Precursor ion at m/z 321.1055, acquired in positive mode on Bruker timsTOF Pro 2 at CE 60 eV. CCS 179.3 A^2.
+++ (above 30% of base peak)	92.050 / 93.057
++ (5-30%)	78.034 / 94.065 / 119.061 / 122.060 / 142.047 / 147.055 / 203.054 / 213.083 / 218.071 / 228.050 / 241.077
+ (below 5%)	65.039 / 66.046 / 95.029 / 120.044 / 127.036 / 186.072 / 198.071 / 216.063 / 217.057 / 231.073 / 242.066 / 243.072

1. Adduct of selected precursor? [M+H]+
2. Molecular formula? C16H14F2N2O3
3. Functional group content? ester; amide; methoxy; benzene ring; pyridine; aryl fluoride
4. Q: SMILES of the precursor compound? COC(=O)C(NC(=O)c1ccc(C)nc1)c1cc(F)ccc1F
